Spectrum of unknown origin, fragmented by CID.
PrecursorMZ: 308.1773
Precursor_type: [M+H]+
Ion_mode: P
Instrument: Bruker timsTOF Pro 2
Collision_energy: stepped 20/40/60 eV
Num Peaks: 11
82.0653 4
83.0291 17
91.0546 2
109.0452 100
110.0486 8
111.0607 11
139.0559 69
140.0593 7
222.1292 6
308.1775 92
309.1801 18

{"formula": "C16H22FN3O2", "smiles": "c1(F)ccc(OC)c(CN2CCC(N3CCNC3=O)CC2)c1"}
